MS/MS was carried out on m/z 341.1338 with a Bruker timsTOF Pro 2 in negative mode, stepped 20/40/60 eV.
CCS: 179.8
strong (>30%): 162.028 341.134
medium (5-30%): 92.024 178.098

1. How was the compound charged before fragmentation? [M-H]-
2. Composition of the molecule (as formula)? C14H17F3N6O
3. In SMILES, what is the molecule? COCc1n[nH]c(C2CCCCN2c2nccc(C(F)(F)F)n2)n1
